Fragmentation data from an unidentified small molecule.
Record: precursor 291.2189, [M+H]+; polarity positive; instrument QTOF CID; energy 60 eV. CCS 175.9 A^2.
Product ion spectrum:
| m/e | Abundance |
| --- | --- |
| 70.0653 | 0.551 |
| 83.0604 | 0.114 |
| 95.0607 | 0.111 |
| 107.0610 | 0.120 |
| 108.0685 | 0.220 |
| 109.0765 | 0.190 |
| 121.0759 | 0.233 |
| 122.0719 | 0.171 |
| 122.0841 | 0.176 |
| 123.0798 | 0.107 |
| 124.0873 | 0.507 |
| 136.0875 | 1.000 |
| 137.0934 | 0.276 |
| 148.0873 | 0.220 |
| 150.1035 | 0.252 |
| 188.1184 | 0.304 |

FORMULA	C16H26N4O
SMILES	Cc1cc(N2CC(N(C)C)C3(CCOCC3)C2)nc(C)n1
NAME	2-(2,6-dimethylpyrimidin-4-yl)-N,N-dimethyl-8-oxa-2-azaspiro[4.5]decan-4-amine
